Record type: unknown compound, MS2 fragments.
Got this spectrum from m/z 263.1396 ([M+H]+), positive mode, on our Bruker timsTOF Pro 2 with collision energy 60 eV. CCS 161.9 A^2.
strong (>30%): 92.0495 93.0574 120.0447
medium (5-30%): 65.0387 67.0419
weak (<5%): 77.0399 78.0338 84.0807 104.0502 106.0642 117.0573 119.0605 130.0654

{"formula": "C14H18N2O3", "smiles": "COC(=O)C(C)N(C(=O)Cc1cccnc1)C1CC1"}
